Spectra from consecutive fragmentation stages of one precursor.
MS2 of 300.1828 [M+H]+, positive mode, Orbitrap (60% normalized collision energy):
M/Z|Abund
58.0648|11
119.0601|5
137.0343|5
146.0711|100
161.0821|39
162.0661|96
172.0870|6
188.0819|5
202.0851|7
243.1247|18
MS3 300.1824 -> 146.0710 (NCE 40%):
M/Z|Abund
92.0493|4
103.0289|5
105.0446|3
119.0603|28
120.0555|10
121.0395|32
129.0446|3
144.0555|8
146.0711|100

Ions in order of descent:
C16H22N5O+ -(C8H14N2O)-> C8H8N3+
What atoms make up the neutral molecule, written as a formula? C16H21N5O. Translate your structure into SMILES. CN1CCN(c2ccc(-c3noc(CC4CC4)n3)cn2)CC1.
